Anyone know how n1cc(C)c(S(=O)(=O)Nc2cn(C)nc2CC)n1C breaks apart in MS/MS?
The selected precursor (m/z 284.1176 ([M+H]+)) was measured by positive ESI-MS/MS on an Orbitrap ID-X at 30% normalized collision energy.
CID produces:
m/z: 42.0337 56.0493 69.0445 70.0523 81.0337 83.0601 84.0680 97.0759 107.0599 110.0711 124.0867 125.0946 188.0490 220.1552 284.1182
intensity: 9 5 9 62 4 5 68 6 3 8 100 96 11 2 46
ion: - - - - - [C4H7N2+] - [C5H9N2+] [C6H7N2+] [C5H8N3+] [C6H10N3+] [C6H11N3+] [C6H10N3O2S+] - [C11H18N5O2S+]
